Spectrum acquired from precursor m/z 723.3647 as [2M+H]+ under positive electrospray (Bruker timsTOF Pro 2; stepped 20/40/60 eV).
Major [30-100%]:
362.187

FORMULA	C22H23N3O2
RDBE	13
